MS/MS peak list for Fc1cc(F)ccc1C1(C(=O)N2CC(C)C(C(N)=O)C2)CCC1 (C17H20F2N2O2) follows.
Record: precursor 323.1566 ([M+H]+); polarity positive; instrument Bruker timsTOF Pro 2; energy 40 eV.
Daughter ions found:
167.0674 (100, C10H9F2+), 127.0364 (69, C7H5F2+), 139.0363 (35, C8H5F2+), 147.0613 (6), 112.0768 (5, C6H10NO+), 165.0520 (4, C10H7F2+), 152.0437 (4, C9H6F2+), 129.1028 (2, C6H13N2O+)
